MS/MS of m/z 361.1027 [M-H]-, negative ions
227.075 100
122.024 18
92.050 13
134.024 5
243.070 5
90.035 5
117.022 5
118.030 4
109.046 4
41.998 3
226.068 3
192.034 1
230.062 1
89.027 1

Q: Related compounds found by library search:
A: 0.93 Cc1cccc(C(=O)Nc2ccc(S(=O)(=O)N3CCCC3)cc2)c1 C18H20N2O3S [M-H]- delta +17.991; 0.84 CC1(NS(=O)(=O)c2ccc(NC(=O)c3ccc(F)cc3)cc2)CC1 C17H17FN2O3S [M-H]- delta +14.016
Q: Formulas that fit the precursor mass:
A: C18H19FN2O3S (-0.2 ppm), C29H14 (+1.2 ppm), C11H23ClN2O9 (+2.1 ppm), C18H22ClF3S (+4.7 ppm), C13H22N4O4S2 (+4.8 ppm); 59 CHNOPSFCl formulas within 5 ppm
Q: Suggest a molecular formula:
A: C18H19FN2O3S
Q: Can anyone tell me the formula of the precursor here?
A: C18H18FN2O3S-
Q: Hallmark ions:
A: 41.998 = cyanate
Q: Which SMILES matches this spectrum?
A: C1CCCN1S(=O)(=O)c1ccc(NC(=O)c2ccc(F)c(C)c2)cc1
Q: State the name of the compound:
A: 4-fluoro-3-methyl-N-[4-(pyrrolidine-1-sulfonyl)phenyl]benzamide
Q: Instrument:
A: Orbitrap ID-X
Q: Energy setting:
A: NCE 60%
